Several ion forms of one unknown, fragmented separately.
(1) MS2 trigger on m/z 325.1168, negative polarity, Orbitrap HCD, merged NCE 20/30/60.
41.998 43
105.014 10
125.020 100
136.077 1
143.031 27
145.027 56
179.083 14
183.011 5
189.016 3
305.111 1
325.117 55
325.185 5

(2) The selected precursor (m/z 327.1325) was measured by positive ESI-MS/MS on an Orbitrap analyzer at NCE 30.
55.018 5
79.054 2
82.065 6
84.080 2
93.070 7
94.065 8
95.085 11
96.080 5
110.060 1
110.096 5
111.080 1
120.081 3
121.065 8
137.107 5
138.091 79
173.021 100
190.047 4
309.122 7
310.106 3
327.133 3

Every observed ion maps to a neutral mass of 326.1241 from 325.1168 as [M-H]-, 326.1252 from 327.1325 as [M+H]+.
Question: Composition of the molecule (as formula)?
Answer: C16H17F3N2O2
Question: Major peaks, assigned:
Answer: from the [M+H]+ precursor, 309.122 C16H16F3N2O+; 173.021 C8H4F3O+; 121.065 C8H9O+; 95.085 C7H11+; 94.065 C6H8N+
Question: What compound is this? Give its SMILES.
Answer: O=C1CCC(NC(=O)c2cccc(C(F)F)c2F)C2(CCC2)N1
